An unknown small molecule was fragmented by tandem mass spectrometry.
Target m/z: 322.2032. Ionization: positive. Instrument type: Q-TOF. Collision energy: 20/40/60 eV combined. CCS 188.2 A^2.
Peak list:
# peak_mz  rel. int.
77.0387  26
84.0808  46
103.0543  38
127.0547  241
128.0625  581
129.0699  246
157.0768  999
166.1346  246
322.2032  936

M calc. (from [M+H]+): 322.2032 - 1.0073 = 321.1959 Da
Accurate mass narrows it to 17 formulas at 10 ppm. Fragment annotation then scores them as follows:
C16H24FN5O -1.8 ppm, 100%
C19H23N5 +1.8 ppm, 100%
C18H28ClN3 -3.9 ppm, 49%
C18H27NO4 +6.0 ppm, 49%
C16H27N5S -8.7 ppm, 100%
Fragment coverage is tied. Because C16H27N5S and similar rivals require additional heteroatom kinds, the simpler C19H23N5 is chosen (+1.8 ppm; RDBE 11).
How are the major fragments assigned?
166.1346 C9H16N3+, loss of C10H8N2
157.0768 C10H9N2+, loss of C9H15N3
84.0808 C5H10N+, loss of C14H14N4; tetrahydropyridinium (piperidine type)
Substructures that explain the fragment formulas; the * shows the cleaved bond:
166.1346 *N1CCC(c2ccnn2C)CC1
157.0768 *Cc1cc(-c2ccccc2)[nH]n1
84.0808 *C1CCN(*)CC1
Result: 4-(1-methyl-1H-pyrazol-5-yl)-1-[(5-phenyl-1H-pyrazol-3-yl)methyl]piperidine | C19H23N5 | c1ccc(-c2cc(CN3CCC(c4ccnn4C)CC3)n[nH]2)cc1
